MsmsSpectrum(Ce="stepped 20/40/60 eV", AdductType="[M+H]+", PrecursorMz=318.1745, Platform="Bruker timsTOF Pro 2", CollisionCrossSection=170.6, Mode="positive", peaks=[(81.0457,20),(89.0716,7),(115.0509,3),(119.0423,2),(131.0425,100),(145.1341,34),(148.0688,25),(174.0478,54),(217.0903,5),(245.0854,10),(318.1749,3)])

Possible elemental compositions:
C15H25ClFN3O (+0.6 ppm), C10H22F3N5O3 (-0.8 ppm), C17H29Cl2N (-1.5 ppm), C13H21F2N5O2 (+2.8 ppm); 21 CHNOPSFCl formulas within 10 ppm
What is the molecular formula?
C13H21F2N5O2
Proposed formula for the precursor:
C13H22F2N5O2+
Structure, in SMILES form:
CC(NC(=O)NCc1nccn1C(F)F)C(=O)NC(C)(C)C
